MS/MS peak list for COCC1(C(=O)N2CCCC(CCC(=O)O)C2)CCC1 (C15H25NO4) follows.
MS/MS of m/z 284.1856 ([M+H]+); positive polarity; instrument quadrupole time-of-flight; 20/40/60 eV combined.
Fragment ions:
67.055 7
81.070 3
95.049 8
95.086 6
96.081 13
99.081 68
127.076 19
138.092 4
140.108 23
224.165 6
252.160 9
284.186 100
